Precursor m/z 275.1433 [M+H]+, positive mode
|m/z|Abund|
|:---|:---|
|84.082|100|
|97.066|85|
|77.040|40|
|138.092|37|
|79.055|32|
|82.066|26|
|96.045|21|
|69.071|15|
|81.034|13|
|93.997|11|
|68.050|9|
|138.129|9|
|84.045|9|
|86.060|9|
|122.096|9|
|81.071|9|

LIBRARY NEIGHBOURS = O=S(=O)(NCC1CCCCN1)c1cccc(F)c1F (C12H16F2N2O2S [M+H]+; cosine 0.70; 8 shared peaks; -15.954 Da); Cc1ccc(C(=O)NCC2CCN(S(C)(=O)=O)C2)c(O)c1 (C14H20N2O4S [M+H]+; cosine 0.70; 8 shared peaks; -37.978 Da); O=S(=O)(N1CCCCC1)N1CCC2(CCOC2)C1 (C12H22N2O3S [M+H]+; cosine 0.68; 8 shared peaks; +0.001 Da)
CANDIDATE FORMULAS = C12H20ClFN4 (-0.1 ppm), C17H19FO2 (-3.2 ppm), C12H22N2O3S (+3.3 ppm), C9H20F2N2O5 (+7.3 ppm); 18 CHNOPSFCl formulas within 10 ppm
FORMULA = C12H22N2O3S
PRECURSOR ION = C12H23N2O3S+
FRAGMENTS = 97.066 C6H9O+, 84.082 C5H10N+, 77.040 C6H5+
RDBE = 3
SMILES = CNS(=O)(=O)C1CCN(C(=O)C2CC2(C)C)CC1
INSTRUMENT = Bruker timsTOF Pro 2
COLLISION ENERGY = 60 eV
CCS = 160.8
